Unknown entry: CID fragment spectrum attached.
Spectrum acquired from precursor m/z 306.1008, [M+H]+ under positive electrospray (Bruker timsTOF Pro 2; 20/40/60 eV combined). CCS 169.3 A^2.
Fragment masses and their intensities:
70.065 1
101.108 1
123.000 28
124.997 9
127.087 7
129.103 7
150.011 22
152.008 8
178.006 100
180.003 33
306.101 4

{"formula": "C15H16ClN3O2", "smiles": "N1(C)CCCN(C(=O)c2cc3cc(Cl)ccc3[nH]2)CC1=O", "name": "4-(5-chloro-1H-indole-2-carbonyl)-1-methyl-1,4-diazepan-2-one"}
